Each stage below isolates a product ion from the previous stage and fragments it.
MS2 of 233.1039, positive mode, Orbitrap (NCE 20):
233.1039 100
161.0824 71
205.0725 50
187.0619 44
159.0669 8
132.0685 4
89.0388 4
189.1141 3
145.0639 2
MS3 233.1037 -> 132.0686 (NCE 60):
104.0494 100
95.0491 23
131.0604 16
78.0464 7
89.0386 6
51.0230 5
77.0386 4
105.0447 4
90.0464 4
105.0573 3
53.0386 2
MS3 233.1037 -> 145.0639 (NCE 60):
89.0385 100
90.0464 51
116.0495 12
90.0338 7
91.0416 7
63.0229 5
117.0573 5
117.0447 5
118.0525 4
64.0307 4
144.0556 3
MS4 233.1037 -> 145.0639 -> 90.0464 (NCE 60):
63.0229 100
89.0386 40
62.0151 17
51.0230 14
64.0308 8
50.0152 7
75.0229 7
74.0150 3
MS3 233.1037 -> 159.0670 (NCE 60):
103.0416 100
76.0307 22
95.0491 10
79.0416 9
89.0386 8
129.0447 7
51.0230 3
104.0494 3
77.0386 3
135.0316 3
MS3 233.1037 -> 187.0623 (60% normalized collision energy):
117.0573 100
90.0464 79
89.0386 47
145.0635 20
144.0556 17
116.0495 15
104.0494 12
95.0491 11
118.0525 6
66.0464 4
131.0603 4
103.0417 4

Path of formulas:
C11H13N4O2+ -(C3H6O2)-> C8H7N4+
C11H13N4O2+ -(C2H6O)-> C9H7N4O+
adduct	[M+H]+
formula	C11H12N4O2
smiles	N(Nc1nncc2ccccc12)C(=O)OCC
name	todralazine
